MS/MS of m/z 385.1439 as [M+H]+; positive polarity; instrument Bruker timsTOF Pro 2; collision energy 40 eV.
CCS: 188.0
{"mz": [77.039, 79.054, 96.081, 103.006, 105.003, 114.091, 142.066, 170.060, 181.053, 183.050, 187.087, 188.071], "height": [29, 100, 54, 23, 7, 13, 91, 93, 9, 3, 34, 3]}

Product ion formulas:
187.087 C11H11N2O+, 170.060 C11H8NO+, 142.066 C10H8N+, 114.091 C6H12NO+, 103.006 C3H4ClN2+, 96.081 C6H10N+, 79.054 C6H7+, 77.039 C6H5+
Q: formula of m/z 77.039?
C6H5+
What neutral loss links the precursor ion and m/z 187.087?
C9H11ClN2O
Write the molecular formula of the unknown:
C20H21ClN4O2
SMILES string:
OC1CC(Cn2cc(Cl)cn2)CC1NC(=O)Cc1ccc2cccnc2c1
